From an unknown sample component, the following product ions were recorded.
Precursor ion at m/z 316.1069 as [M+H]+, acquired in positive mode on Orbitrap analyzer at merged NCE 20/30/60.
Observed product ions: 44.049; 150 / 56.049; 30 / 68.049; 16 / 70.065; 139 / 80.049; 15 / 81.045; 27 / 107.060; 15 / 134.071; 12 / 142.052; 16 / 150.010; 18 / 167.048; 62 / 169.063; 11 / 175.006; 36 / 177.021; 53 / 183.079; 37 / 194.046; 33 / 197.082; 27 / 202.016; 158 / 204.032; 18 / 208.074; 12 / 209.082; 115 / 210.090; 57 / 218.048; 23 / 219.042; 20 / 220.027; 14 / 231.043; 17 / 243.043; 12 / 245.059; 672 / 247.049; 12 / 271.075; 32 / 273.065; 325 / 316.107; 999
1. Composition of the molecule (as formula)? C14H14ClN7
2. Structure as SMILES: Clc1ccc(-n2nnc3c(N4CCNCC4)ncnc32)cc1
3. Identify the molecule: 3-(4-chlorophenyl)-7-(piperazin-1-yl)-3H-[1,2,3]triazolo[4,5-d]pyrimidine
